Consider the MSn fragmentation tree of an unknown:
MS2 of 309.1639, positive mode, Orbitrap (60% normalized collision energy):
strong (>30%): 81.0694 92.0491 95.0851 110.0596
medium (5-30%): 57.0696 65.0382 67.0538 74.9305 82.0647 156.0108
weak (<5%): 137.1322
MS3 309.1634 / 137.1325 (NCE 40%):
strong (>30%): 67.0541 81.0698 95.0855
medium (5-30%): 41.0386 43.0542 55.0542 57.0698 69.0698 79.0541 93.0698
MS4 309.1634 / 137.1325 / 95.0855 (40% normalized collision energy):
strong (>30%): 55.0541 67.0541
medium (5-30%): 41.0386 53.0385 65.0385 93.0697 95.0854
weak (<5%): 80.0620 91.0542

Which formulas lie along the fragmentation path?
C16H25N2O2S+, minus C6H8N2O2S gives C10H17+, minus C3H6 gives C7H11+
Fragmented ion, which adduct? [M+H]+. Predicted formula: C16H24N2O2S. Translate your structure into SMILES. CC1(C)CC2CC(C)(CN2S(=O)(=O)c2cccc(N)c2)C1. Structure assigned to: 3-[(1,3,3-trimethyl-6-azabicyclo[3.2.1]oct-6-yl)sulfonyl]phenylamine.
